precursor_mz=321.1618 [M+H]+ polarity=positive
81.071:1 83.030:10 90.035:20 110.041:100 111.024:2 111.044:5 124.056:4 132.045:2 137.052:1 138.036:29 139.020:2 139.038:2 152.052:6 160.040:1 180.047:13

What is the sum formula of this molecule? C17H21FN2O3. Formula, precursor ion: C17H22FN2O3+. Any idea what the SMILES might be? O=C(c1ccc(F)c(NC(C)=O)c1)N1CCOC2CCCCC21. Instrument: Bruker timsTOF Pro 2. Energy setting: 60 eV. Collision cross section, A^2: 174.9.
